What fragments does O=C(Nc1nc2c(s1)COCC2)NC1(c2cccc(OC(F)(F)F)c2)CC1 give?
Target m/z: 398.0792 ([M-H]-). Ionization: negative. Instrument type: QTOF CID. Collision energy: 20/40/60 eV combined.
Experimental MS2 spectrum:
83.9919:14; 125.0175:100; 150.9968:3; 155.0284:55; 368.0694:41
398.0799:46
Collision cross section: 195.7
